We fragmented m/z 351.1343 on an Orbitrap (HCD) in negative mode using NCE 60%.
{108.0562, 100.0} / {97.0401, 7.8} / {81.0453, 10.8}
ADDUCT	[M+Cl]-
FORMULA	C15H20N6O2
PRECURSOR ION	C15H20ClN6O2-
SMILES	Cc1ncc(NC(=O)NC2CCCC2Oc2cnn(C)c2)cn1
